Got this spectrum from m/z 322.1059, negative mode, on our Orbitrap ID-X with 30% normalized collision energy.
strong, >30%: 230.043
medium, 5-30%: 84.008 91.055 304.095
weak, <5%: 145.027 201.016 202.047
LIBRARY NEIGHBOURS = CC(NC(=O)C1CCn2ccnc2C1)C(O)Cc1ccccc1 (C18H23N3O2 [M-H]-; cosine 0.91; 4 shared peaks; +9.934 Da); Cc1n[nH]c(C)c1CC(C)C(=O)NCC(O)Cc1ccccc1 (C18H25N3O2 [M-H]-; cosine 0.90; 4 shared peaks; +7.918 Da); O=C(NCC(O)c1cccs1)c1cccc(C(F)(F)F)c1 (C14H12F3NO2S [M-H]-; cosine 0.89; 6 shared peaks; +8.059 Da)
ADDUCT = [M-H]-
CANDIDATE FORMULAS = C17H16F3NO2 (-0.4 ppm), C9H18ClF4N5O (-1.3 ppm), C10H16F3N7S (-2.5 ppm); 28 CHNOPSFCl formulas within 5 ppm
FORMULA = C17H16F3NO2
PRECURSOR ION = C17H15F3NO2-
NEUTRAL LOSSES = H2O (water) to 304.095
SMILES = O=C(NCC(O)Cc1ccccc1)c1cccc(C(F)(F)F)c1
NAME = N-(2-hydroxy-3-phenylpropyl)-3-(trifluoromethyl)benzamide
